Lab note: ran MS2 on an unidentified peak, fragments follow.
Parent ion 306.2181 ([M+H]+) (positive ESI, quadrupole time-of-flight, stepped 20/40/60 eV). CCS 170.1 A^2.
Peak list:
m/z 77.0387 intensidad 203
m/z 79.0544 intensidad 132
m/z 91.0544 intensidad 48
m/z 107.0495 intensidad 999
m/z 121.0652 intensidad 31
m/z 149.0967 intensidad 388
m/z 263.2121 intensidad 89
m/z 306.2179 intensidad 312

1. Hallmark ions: 91.0544 = benzyl/tropylium, 77.0387 = phenyl
2. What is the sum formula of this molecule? C17H27N3O2
3. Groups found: tertiary amine, urea, benzene ring, piperidine
4. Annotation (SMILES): C1(CNC(N)=O)CCCCN1Cc1ccccc1OC(C)C
